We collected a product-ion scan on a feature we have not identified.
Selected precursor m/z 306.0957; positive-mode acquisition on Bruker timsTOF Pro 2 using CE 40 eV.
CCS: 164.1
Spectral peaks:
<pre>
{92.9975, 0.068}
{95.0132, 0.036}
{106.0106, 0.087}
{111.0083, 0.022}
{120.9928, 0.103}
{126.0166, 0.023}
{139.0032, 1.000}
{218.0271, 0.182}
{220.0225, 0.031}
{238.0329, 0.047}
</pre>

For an [M+H]+ ion, the uncharged species has mass 306.0957 - 1.0073 = 305.0884 Da.
For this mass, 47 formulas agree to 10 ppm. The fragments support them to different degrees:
C10H15F4NO5 -0.7 ppm, 94%
C8H18ClF2N5OS -1.4 ppm, 97%
C13H14F3NO4 +3.1 ppm, 100%
C11H16F5NOS +3.8 ppm, 92%
C14H15F4NS +7.5 ppm, 92%
Top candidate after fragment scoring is C13H14F3NO4 at +3.1 ppm with RDBE 6.
Which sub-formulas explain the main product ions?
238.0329 C8H7F3NO4+, loss of C5H8
220.0225 C8H5F3NO3+, loss of C5H10O
218.0271 C8H6F2NO4+, loss of C5H9F
139.0032 C6H3O4+, loss of C7H12F3N
106.0106 C3H2F2NO+, loss of C10H13FO3
95.0132 C5H3O2+, loss of C8H12F3NO2
92.9975 C5HO2+, loss of C8H14F3NO2
Substructure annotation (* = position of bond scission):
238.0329 *N(CC(F)(F)F)C(=O)c1cc(C(=O)O)co1
220.0225 *C(=O)c1coc(C(=O)N(*)CC(F)(F)F)c1
139.0032 *C(=O)c1cc(C(=O)O)co1
With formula C13H14F3NO4, the structure that explains the spectrum is O=C(O)c1coc(C(=O)N(CC2CCC2)CC(F)(F)F)c1.
